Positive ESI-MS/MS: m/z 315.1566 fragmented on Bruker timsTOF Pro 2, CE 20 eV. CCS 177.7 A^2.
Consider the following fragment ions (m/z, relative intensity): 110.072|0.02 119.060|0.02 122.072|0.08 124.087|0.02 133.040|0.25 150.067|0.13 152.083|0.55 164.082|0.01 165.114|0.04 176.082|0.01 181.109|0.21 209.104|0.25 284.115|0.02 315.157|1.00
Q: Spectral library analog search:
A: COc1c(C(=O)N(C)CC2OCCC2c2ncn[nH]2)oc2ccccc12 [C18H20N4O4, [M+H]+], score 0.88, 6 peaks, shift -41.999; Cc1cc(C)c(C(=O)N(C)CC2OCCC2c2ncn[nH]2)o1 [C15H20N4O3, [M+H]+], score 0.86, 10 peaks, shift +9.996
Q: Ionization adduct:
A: [M+H]+
Q: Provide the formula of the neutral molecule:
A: C15H18N6O2
Q: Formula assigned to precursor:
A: C15H19N6O2+
Q: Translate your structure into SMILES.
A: CN(CC1OCCC1c1ncn[nH]1)C(=O)c1ccc(C#N)n1C
